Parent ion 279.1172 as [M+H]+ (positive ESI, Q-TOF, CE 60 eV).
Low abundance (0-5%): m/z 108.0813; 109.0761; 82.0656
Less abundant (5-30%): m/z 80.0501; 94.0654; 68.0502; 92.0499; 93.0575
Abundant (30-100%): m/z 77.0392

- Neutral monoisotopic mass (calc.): 278.1089
- m/z 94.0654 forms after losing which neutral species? C8H11NO2S
- Which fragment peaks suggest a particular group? 77.0392 = phenyl
- Chemical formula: C14H18N2O2S
- Predicted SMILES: O=S(=O)(c1ccccc1)N1CCC(N2CC=CC2)C1
